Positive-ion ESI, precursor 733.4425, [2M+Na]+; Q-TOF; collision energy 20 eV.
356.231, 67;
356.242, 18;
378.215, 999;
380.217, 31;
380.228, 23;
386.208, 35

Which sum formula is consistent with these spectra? C21H29N3O2
Formula, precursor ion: C42H58N6NaO4+
